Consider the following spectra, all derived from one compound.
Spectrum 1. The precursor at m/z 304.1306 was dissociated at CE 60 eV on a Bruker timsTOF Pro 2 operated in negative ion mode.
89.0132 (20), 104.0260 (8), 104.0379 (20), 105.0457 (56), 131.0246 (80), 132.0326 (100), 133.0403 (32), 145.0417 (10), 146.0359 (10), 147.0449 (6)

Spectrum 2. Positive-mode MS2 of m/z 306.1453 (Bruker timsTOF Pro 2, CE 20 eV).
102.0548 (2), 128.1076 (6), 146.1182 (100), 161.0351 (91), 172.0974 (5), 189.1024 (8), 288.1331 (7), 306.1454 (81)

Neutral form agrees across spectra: 305.1379 from 304.1306 as [M-H]-; 305.1380 from 306.1453 as [M+H]+.
formula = C15H19N3O4
fragments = from the [M+H]+ precursor, 288.1331 C15H18N3O3+; 172.0974 C8H14NO3+; 161.0351 C8H5N2O2+; 146.1182 C7H16NO2+; 128.1076 C7H14NO+
smiles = CC1(C)CN(C(=O)c2cc(-c3ccoc3)n[nH]2)CC(CO)O1
